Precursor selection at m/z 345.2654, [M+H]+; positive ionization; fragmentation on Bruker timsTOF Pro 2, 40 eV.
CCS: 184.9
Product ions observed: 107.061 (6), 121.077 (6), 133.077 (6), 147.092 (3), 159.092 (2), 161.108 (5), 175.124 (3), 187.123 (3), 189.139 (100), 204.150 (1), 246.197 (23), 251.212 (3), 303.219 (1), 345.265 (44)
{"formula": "C20H32N4O", "name": "3-[methyl({2-[1-(pyridin-4-yl)piperidin-4-yl]ethyl})amino]-1-(propan-2-yl)pyrrolidin-2-one", "smiles": "CC(C)N1CCC(N(C)CCC2CCN(c3ccncc3)CC2)C1=O"}
